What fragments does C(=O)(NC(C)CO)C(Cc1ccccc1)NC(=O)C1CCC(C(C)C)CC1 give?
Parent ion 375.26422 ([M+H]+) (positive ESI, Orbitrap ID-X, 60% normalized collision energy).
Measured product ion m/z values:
large (30-100%): 120.08032 69.06948 | medium (5-30%): 125.13206 83.08511 76.07528 58.06483 57.06959 | small (0-5%): 55.05395
